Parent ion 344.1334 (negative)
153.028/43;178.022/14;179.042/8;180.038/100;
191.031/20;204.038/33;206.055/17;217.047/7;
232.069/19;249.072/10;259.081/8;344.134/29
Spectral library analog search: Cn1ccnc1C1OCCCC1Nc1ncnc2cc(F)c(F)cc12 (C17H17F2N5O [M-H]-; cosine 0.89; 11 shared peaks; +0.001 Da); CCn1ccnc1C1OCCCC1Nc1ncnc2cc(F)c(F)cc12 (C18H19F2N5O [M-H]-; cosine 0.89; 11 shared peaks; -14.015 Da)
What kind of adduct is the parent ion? [M-H]-
exact_mass_neutral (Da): 345.1401
Candidate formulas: C13H29Cl2N3OS (-0.5 ppm), C17H17F2N5O (+1.6 ppm), C12H17F6N5 (+5.4 ppm), C14H23F4NO2S (+6.1 ppm); 58 CHNOPSFCl formulas within 10 ppm
Top-ranked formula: C17H17F2N5O
Structure, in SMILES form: Cn1cc(C2OCCCC2Nc2ncnc3cc(F)c(F)cc23)cn1
Instrument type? Bruker timsTOF Pro 2
Which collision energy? 40 eV
CCS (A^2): 179.2
